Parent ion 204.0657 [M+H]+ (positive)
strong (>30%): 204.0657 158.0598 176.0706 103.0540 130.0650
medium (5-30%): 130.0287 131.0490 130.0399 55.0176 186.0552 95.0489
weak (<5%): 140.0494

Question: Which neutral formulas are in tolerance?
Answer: C11H9NO3 (+0.9 ppm), C9H11F2NS (+2.0 ppm), C8H10FNO4 (-4.7 ppm); 4 CHNOPSFCl formulas within 5 ppm
Question: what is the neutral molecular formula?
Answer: C11H9NO3
Question: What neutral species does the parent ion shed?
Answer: CO (carbon monoxide) to 176.0706; CH2O2 (formic acid (or H2O + CO)) to 158.0598
Question: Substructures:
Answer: carboxylic acid; benzene ring; pyridine
Question: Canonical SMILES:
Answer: OC(=O)c1[nH]c(=O)c2ccccc2c1C
Question: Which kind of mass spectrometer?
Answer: Orbitrap ID-X
Question: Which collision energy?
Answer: NCE 20/30/60 merged
